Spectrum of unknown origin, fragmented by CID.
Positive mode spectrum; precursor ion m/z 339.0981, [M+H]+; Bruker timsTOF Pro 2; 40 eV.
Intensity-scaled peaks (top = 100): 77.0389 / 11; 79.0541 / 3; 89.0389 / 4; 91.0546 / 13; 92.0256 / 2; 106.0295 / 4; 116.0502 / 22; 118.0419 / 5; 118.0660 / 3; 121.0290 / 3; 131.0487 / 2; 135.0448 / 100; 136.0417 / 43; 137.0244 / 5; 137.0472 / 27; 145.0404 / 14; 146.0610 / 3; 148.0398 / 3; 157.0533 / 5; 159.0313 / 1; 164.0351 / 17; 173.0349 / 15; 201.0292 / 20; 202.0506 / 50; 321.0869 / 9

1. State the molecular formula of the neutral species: C18H14N2O5
2. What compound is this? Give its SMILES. COc1ccccc1-c1cc(C(=O)Nc2ccc3c(c2)OCO3)no1
